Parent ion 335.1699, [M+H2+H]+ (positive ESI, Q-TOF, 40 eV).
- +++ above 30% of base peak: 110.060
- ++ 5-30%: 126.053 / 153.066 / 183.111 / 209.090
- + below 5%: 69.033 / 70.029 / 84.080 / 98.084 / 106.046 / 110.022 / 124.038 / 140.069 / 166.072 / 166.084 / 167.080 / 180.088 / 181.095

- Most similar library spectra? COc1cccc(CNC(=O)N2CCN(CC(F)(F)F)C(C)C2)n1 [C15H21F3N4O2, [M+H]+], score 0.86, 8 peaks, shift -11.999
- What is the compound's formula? C16H20N4O4
- Top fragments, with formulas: 209.090 C10H13N2O3+; 183.111 C9H15N2O2+; 167.080 C8H11N2O2+; 153.066 C7H9N2O2+; 126.053 C6H8NO2+; 110.060 C6H8NO+
- Name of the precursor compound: 6-methyl-4-{2-[5-(propan-2-yl)-1,3,4-oxadiazol-2-yl]morpholine-4-carbonyl}pyridin-2-ol
- Give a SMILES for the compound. Cc1cc(C(=O)N2CCOC(c3nnc(C(C)C)o3)C2)cc(O)n1
